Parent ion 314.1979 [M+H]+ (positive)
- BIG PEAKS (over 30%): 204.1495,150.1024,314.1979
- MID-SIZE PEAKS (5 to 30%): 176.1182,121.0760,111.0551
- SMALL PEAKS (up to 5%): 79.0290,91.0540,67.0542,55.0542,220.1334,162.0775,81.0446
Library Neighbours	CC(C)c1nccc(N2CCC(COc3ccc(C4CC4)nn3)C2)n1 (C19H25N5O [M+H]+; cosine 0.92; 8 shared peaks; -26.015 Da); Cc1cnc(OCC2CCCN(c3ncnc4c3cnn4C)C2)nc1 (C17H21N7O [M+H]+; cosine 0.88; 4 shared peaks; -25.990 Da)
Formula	C17H23N5O
Fragments	204.1495 C12H18N3+, 176.1182 C10H14N3+, 150.1024 C8H12N3+, 121.0760 C7H9N2+, 111.0551 C5H7N2O+, 79.0290 C4H3N2+
Rdbe	9
Smiles	Cc1cnc(OC2CCN(c3ccnc(C(C)C)n3)CC2)nc1
Instrument	Orbitrap ID-X
Collision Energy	merged NCE 20/30/60
